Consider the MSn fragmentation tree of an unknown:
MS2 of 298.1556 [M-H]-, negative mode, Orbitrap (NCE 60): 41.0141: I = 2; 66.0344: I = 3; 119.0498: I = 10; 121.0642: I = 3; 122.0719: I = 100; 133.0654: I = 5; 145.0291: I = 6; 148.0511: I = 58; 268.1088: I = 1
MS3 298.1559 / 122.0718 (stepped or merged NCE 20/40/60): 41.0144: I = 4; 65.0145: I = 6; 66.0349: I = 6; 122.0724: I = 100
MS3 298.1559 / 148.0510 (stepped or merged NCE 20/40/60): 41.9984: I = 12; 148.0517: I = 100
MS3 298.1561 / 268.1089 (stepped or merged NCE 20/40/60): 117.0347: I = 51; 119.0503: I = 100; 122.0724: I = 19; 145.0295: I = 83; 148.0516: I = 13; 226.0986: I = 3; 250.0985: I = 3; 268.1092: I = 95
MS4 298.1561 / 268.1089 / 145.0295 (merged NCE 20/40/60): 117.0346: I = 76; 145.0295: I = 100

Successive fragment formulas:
C17H20N3O2-, minus C11H12O2 gives C6H8N3-
C17H20N3O2-, minus C10H14O gives C7H6N3O-
C17H20N3O2-, minus C2H6 gives C15H14N3O2-
{"formula": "C17H21N3O2", "smiles": "COc1ccc(CC(C)C(=O)Nc2cc(C3CC3)[nH]n2)cc1"}
